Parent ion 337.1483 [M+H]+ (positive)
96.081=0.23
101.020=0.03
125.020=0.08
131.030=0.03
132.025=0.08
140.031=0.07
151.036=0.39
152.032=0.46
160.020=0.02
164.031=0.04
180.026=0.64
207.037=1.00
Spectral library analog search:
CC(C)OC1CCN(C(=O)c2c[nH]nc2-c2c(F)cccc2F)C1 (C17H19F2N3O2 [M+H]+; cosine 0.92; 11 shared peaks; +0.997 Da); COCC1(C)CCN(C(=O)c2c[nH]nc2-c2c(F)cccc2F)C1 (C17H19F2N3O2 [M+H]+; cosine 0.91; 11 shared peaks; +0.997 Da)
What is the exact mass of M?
336.1398
Molecular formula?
C16H18F2N4O2
Q: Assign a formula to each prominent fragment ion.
207.037 C10H5F2N2O+, 164.031 C9H4F2N+, 96.081 C6H10N+
2D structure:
NCC1(O)CCN(C(=O)c2c[nH]nc2-c2c(F)cccc2F)CC1
Instrument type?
Bruker timsTOF Pro 2
CE:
60 eV
